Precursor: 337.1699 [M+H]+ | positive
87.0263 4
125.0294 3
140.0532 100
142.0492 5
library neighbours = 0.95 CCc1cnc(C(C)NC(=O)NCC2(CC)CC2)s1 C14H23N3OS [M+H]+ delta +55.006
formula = C16H24N4O2S
fragments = 140.0532 C7H10NS+; 125.0294 C6H7NS+
name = 1-[(1-cyclopropyl-5-oxopyrrolidin-3-yl)methyl]-3-[1-(5-ethyl-1,3-thiazol-2-yl)ethyl]urea
smiles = CCc1cnc(C(C)NC(=O)NCC2CC(=O)N(C3CC3)C2)s1
instrument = Bruker timsTOF Pro 2
collision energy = 40 eV
ccs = 176.1
